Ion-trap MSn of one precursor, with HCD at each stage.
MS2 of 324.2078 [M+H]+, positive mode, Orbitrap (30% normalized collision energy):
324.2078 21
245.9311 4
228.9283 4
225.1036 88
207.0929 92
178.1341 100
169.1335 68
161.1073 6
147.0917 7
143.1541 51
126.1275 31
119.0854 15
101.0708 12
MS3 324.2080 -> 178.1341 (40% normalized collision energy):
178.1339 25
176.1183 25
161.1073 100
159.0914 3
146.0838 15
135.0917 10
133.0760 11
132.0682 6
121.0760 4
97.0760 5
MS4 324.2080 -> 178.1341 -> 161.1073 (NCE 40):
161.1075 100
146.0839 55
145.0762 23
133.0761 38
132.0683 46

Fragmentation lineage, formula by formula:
C17H27FN3O2+ -(C7H11FO2)-> C10H16N3+ -(H3N)-> C10H13N2+
Best-fit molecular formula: C17H26FN3O2
Elucidated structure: CN(CCNC(=O)NCC(O)c1cccc(F)c1)C1CCCC1
